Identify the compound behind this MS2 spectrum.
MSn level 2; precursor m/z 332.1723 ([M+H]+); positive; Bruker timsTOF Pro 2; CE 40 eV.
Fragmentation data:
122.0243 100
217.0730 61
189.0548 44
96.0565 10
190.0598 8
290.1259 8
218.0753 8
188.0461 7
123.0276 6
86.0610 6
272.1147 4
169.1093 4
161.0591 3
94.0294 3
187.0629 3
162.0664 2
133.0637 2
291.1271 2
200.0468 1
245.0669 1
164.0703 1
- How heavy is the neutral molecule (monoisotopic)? 331.1644
- Write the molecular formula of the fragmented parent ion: C16H22N5O3+
- What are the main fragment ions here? 290.1259 C13H16N5O3+, 272.1147 C13H14N5O2+, 217.0730 C10H9N4O2+, 188.0461 C9H6N3O2+, 169.1093 C7H13N4O+, 122.0243 C6H4NO2+, 96.0565 C4H6N3+, 86.0610 C4H8NO+
- Peak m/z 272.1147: C13H14N5O2+
- Losses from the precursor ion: C3H6 (propene) to 290.1259
- Elemental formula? C16H21N5O3
- Double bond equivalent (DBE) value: 9
- Functional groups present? amide; pyridine; pyrazole
- Molecular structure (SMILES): CC(C)Oc1ccc(C(=O)Nc2cnn(CC(=O)N(C)C)c2)cn1
